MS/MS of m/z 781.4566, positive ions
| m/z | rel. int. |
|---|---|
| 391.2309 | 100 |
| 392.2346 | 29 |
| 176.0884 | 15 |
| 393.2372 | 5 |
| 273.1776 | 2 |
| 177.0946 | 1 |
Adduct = [2M+H]+
Formula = C21H28F2N4O
Fragments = 391.2309 C21H29F2N4O+; 176.0884 C8H12F2NO+
Smiles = O=C(C1CCN(CC(F)F)CC1)N1CCCC(Cn2cnc3ccccc32)C1
Instrument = Bruker timsTOF Pro 2
Collision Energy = 20/40/60 eV combined
Ccs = 269.7
